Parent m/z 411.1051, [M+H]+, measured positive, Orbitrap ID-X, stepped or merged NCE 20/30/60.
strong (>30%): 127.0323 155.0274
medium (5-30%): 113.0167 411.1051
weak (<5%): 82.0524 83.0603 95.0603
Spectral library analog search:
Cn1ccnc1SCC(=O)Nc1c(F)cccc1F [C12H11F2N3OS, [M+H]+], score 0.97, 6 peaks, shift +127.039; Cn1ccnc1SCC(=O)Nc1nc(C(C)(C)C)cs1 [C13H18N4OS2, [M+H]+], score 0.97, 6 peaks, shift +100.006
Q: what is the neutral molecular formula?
C21H19ClN4OS
Top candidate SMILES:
Cn1ccnc1SCC(=O)N1N=C(c2ccccc2)CC1c1ccc(Cl)cc1
